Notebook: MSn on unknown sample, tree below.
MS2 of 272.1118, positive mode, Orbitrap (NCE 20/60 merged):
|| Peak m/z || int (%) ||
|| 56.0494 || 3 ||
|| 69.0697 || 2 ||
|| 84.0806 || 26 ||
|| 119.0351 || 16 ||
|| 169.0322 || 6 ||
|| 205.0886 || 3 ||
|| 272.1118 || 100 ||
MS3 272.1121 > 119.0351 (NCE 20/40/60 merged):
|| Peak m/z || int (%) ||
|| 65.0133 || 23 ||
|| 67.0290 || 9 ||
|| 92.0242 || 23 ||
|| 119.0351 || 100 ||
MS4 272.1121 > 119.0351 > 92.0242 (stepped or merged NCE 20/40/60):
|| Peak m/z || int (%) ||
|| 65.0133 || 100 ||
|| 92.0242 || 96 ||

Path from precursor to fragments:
C11H13F3N5+ -(C6H10F3N)-> C5H3N4+ -(CHN)-> C4H2N3+
Question: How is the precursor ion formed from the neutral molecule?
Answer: [M+H]+
Question: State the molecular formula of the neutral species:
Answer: C11H12F3N5
Question: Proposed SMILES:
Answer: FC(F)(F)c1nc(N2CCCCC2)c2[nH]cnc2n1
